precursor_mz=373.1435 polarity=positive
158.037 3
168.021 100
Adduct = [M+H]+
Neutral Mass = 372.1353
Formula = C19H21ClN4O2
Smiles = CNc1ccc(Cl)c(C(=O)NC2CCN(C(=O)c3ccncc3)CC2)c1
Instrument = Orbitrap ID-X
Collision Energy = 30% (normalized)
